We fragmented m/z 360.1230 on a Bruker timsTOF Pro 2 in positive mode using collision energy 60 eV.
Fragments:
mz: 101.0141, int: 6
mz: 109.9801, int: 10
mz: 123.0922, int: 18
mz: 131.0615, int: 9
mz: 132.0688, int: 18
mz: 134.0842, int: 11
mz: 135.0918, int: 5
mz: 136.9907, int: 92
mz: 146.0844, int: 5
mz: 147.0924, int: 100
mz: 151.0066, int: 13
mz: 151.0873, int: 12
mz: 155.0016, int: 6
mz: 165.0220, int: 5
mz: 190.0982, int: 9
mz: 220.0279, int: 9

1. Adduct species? [M+H]+
2. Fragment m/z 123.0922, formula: C7H11N2+
3. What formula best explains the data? C17H18ClN5O2
4. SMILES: c1(C)nc(C2CC(OC)CN2C(=O)c2ncc(C#N)cc2Cl)[nH]c1C
